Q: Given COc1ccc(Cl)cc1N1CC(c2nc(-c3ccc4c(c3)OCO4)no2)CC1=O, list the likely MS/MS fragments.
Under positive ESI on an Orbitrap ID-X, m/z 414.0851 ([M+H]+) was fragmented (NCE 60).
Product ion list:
135.0915/124
154.0052/288 (C7H5ClNO+)
155.0130/1000
160.0756/852 (C10H10NO+)
161.0834/371
163.0501/142 (C8H7N2O2+)
170.0367/772 (C8H9ClNO+)
196.0523/297 (C10H11ClNO+)
